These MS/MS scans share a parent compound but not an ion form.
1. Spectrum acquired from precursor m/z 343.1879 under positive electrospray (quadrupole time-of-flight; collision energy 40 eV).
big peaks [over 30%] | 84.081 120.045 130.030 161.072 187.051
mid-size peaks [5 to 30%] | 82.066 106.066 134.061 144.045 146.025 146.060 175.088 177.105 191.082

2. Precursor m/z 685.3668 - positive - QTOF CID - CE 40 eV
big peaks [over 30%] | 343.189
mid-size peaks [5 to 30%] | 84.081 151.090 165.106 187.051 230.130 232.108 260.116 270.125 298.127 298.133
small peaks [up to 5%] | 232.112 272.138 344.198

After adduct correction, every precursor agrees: 342.1806 from 343.1879 as [M+H]+; 342.1798 from 685.3668 as [2M+H]+.
Proposed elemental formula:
C17H22N6O2
Fragment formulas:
from the [2M+H]+ precursor, 343.189 C17H23N6O2+, 260.116 C12H14N5O2+, 84.081 C5H10N+
Can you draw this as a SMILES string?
CCNC(=O)c1ccc(NC(=O)c2cn(C3CCNCC3)nn2)cc1
